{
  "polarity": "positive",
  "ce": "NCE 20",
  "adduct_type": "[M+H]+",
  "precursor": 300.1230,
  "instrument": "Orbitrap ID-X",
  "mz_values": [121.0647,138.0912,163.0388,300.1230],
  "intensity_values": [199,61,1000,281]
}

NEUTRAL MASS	299.1158
FORMULA	C17H17NO4
FRAGMENTS	163.0388 C9H7O3+, 138.0912 C8H12NO+, 121.0647 C8H9O+
SMILES	O=C(C=Cc1ccc(O)c(O)c1)NCCc1ccc(O)cc1
NAME	n-trans-caffeoyltyramine
